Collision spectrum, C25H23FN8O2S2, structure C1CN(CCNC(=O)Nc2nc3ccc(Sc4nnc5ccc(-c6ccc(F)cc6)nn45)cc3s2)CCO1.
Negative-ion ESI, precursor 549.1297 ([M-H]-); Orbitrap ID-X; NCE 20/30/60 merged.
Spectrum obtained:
> 30 %:
393.038 / 549.128
5–30 %:
178.974
≤ 5 %:
179.981 / 185.052 / 213.058 / 245.029
